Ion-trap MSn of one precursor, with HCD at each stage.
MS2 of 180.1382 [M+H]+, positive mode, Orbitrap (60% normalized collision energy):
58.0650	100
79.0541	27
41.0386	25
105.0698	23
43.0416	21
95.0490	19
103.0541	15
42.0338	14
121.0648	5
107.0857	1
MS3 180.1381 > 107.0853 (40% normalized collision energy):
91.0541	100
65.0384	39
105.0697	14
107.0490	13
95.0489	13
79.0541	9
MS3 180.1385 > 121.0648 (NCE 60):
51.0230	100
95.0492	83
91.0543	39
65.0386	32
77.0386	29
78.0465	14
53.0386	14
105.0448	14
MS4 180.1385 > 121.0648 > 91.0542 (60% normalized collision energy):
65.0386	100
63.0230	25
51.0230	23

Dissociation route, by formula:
C11H18NO+ -(C3H7NO)-> C8H11+
C11H18NO+ -(C3H9N)-> C8H9O+ -(CH2O)-> C7H7+
FORMULA: C11H17NO
NAME: Mexiletine
SMILES: Cc1cccc(C)c1OCC(C)N
